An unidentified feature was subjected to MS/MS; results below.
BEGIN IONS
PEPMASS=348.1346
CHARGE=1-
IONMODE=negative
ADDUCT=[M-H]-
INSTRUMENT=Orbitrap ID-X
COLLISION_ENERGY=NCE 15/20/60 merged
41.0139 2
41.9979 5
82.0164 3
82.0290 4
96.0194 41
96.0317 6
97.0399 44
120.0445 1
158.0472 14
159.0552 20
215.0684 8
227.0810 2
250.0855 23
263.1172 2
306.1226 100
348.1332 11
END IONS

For [M-H]- the neutral molecule weighs 348.1346 + 1.0073 = 349.1419.
Within 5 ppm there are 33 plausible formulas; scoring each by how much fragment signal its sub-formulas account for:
C14H20N7O2P +0.8 ppm, 98%
C10H17F2N9O3 -1.0 ppm, 98%
C20H19N3O3 -2.2 ppm, 98%
Candidate C20H19N3O3 preferred (-2.2 ppm, RDBE 13); candidates such as C14H20N7O2P achieve the same coverage only with more heteroatom kinds.
Fragment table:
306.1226 C18H16N3O2-, loss of C2H2O
250.0855 C16H12NO2-, loss of C4H6N2O
215.0684 C11H9N3O2-, loss of C9H9O
159.0552 C9H7N2O-, loss of C11H11NO2
158.0472 C9H6N2O-, loss of C11H12NO2
97.0399 C4H5N2O-, loss of C16H13NO2
96.0317 C4H4N2O-, loss of C16H14NO2
Cleaved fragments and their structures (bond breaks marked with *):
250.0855 *C(=O)C(Cc1ccccc1)NC(=O)c1ccccc1
159.0552 *NC(=O)C(Cc1ccccc1)N*
97.0399 *Nc1cc(C)on1
96.0317 *Nc1cc(C)on1
Best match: Cc1cc(NC(=O)C(Cc2ccccc2)NC(=O)c2ccccc2)no1 [C20H19N3O3]
